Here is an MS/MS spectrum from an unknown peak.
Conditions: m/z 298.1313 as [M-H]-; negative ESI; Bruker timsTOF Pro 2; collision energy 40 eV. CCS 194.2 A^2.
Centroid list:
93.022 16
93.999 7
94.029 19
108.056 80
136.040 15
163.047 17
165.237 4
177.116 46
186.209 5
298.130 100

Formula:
C15H17N5O2
What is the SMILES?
Cc1cc(N2CCN(C(=O)c3ccc(=O)[nH]c3)CC2)ncn1
